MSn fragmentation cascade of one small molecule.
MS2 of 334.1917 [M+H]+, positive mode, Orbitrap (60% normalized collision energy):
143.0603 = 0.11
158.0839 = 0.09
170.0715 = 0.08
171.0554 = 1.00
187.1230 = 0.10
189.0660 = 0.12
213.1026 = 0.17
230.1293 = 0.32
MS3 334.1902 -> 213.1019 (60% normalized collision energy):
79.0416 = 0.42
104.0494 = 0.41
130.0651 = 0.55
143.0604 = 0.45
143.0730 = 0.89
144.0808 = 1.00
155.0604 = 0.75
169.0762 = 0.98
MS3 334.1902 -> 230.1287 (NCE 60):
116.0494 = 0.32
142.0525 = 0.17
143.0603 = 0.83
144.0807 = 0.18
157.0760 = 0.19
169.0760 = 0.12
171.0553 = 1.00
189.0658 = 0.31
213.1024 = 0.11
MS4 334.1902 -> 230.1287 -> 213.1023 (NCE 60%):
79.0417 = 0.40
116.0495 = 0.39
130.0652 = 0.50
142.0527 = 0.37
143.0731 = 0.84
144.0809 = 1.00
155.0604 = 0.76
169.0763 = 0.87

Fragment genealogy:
C21H24N3O+ -(C8H11N)-> C13H13N2O+
C21H24N3O+ -(C8H8)-> C13H16N3O+ -(H3N)-> C13H13N2O+
formula: C21H23N3O
smiles: CCCn1cc(-c2ccncc2)cc1C(=O)NC(C)c1ccccc1
name: N-(1-PHENYLETHYL)-1-PROPYL-4-(PYRIDIN-4-YL)-1H-PYRROLE-2-CARBOXAMIDE
